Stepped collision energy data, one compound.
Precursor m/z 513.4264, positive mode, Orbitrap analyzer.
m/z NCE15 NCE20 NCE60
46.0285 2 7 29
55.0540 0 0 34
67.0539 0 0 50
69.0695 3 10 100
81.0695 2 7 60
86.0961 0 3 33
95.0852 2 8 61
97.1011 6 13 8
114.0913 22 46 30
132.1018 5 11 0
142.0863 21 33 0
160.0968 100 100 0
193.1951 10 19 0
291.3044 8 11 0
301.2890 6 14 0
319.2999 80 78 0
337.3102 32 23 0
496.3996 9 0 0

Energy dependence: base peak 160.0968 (C7H14NO3+) at low CE -> 69.0695 (C5H9+) at high CE.
Which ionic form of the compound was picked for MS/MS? [M+NH4]+
Give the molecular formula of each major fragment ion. 337.3102 C22H41O2+, 319.2999 C22H39O+, 301.2890 C22H37+, 291.3044 C21H39+, 193.1951 C14H25+, 160.0968 C7H14NO3+, 142.0863 C7H12NO2+, 132.1018 C6H14NO2+
Which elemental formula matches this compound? C29H53NO5
Compound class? Carboxylic acids and derivatives / Amino acids, peptides, and analogues
Give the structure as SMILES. CCCCCCCCCCCC(CC1OC(=O)C1CCCCCC)OC(=O)C(CC(C)C)NC=O
Identify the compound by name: orlistat
